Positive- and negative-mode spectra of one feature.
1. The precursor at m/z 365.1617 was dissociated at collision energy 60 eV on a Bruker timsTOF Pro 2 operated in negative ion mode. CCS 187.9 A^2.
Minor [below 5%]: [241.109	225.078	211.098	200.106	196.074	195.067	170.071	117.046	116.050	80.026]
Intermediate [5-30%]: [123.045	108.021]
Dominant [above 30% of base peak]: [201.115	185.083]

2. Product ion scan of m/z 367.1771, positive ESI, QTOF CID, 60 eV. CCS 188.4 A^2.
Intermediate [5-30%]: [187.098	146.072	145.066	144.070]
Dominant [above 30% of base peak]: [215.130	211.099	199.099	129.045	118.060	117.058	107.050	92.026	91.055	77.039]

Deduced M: 366.1690 from 365.1617 as [M-H]-; 366.1698 from 367.1771 as [M+H]+.
1. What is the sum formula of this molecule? C20H22N4O3
2. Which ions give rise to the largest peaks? from the [M-H]- precursor, 201.115 C11H13N4-; 195.067 C11H7N4-; 185.083 C10H9N4-; 123.045 C7H7O2-
3. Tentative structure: COc1cccc(OCC(=O)Nc2ccccc2-c2nc(C(C)C)n[nH]2)c1
